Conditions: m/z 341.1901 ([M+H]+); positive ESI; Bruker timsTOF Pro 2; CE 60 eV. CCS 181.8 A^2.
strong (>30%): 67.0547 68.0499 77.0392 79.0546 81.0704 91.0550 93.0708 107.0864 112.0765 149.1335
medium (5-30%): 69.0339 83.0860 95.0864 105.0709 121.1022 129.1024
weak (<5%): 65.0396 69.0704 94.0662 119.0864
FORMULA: C17H28N2O3S
SMILES: NC(=O)CC1CCN(S(=O)(=O)CC2C3CC4CC(C3)CC2C4)C1
